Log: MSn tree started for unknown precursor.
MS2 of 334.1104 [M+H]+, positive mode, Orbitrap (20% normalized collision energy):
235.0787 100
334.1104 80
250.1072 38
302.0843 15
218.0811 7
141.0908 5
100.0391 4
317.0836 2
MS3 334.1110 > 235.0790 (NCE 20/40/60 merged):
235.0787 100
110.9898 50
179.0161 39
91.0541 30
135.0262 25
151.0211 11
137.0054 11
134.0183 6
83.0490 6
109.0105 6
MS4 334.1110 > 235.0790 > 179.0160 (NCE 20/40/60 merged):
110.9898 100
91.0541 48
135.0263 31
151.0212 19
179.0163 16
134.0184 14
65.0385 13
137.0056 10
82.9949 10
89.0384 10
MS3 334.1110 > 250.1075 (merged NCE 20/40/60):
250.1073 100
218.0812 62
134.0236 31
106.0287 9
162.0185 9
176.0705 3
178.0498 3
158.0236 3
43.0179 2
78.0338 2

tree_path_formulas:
C17H20NO4S+ -(C4H5NO2)-> C13H15O2S+ -(C4H8)-> C9H7O2S+
C17H20NO4S+ -(C4H4S)-> C13H16NO4+
{"formula": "C17H19NO4S", "smiles": "s1cccc1C1C(C(=O)OC)=C(N)OC2=C1C(=O)CC(C)(C)C2"}
